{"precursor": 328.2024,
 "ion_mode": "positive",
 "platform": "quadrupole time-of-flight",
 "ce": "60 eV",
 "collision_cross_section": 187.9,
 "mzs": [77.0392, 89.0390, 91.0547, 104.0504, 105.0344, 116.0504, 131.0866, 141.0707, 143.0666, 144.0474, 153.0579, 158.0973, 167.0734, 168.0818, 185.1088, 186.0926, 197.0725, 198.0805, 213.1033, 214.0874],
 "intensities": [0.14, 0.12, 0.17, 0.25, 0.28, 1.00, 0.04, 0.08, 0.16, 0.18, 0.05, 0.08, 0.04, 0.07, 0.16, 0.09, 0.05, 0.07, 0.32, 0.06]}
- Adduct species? [M+H]+
- Precursor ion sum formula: C19H26N3O2+
- Label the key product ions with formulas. 213.1033 C13H13N2O+, 186.0926 C12H12NO+, 185.1088 C12H13N2+, 158.0973 C11H12N+, 144.0474 C9H6NO+, 116.0504 C8H6N+, 104.0504 C7H6N+, 77.0392 C6H5+
- Fragment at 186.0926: C12H12NO+
- Proposed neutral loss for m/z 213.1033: C6H13NO
- Predicted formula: C19H25N3O2
- Canonical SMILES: CC(C)c1oc(-c2ccccc2)nc1C(=O)N1CCNC(C)(C)C1
- What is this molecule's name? 3,3-dimethyl-1-[2-phenyl-5-(propan-2-yl)-1,3-oxazole-4-carbonyl]piperazine
